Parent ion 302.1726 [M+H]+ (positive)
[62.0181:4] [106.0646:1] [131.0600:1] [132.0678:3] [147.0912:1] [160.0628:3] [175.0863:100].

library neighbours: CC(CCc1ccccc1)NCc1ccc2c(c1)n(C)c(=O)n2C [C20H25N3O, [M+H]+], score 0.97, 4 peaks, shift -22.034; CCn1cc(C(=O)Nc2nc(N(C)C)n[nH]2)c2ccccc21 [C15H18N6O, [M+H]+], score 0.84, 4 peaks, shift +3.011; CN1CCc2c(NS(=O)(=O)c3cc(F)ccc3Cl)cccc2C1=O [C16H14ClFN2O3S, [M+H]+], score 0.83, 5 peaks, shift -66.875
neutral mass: 301.1651
formula: C14H19N7O
precursor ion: C14H20N7O+
name: 1,3-dimethyl-5-{[(1-propyl-1H-tetrazol-5-yl)amino]methyl}-1,3-dihydro-2H-benzimidazol-2-one
smiles: CCCn1nnnc1NCc1ccc2c(c1)n(C)c(=O)n2C
instrument: Orbitrap ID-X
collision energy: 60% (normalized)
